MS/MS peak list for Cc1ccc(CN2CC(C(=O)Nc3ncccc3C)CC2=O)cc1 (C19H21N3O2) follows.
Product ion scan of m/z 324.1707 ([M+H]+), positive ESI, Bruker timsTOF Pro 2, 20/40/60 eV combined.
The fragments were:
LARGE (above 30% of base peak): 105.0702
MEDIUM (5-30%): 324.1711, 79.0543, 191.0824, 77.0387, 109.0763, 103.0545, 163.0872
SMALL (below 5%): 92.0496, 220.1092, 203.0823
Ion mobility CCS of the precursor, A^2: 171.0
